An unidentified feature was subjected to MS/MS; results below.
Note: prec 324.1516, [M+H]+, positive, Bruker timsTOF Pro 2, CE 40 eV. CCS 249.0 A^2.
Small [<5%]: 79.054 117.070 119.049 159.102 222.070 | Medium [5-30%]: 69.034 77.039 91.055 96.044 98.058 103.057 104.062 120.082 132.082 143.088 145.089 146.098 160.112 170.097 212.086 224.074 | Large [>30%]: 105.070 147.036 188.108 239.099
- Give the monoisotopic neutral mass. 323.1434
- Molecular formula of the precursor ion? C19H19FN3O+
- Which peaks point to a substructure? 77.039 = phenyl
- State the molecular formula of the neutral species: C19H18FN3O
- Resolved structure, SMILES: N#Cc1cc(F)ccc1NCc1ccc(CN2CCCC2=O)cc1
